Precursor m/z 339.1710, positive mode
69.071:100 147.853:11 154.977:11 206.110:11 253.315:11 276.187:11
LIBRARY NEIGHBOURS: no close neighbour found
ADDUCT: [M+H]+
FORMULA: C20H22N2O3
PRECURSOR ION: C20H23N2O3+
RDBE: 11
GROUPS: amide, benzene ring
NAME: 3-({[cyclopropyl(4-methylphenyl)methyl]carbamoyl}methoxy)benzamide
SMILES: Cc1ccc(C(NC(=O)COc2cccc(C(N)=O)c2)C2CC2)cc1
INSTRUMENT: Bruker timsTOF Pro 2
COLLISION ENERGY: 40 eV
CCS: 195.3
